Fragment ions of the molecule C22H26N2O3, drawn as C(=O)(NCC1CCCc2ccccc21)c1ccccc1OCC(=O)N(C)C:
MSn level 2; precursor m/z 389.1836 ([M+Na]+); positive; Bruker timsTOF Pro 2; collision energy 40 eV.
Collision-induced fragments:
**Abundant (above 30% of base peak)** 257.091 [C12H14N2NaO3+],389.184 [C22H26N2NaO3+]
**Less abundant (5-30%)** 159.031 [C9H5NO2+],172.039 [C10H6NO2+],228.057,228.062 [C11H11NNaO3+],228.067 [C13H10NO3+],303.122 [C18H18NNaO2+]
**Low abundance (below 5%)** 143.010 [C7H4NaO2+],143.013 [C9H3O2+],159.026,172.035 [C8H7NNaO2+],182.099,302.110,318.140,344.117
Collision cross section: 186.4
